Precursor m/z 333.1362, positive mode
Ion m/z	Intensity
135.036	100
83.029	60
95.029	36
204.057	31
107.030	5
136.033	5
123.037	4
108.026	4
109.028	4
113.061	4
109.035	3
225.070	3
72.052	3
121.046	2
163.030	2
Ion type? [M+H]+
Assigned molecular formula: C16H17FN4O3
Which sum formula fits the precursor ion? C16H18FN4O3+
Major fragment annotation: 204.057 C10H7FN3O+; 109.028 C6H5O2+; 95.029 C6H4F+
What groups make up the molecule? ester; amide; methoxy; benzene ring; aryl fluoride
Which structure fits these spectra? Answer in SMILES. COC(=O)C1CC(NC(=O)c2nc(C)n(-c3ccc(F)cc3)n2)C1
Which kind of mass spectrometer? Bruker timsTOF Pro 2
CE: 60 eV
CCS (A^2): 187.5
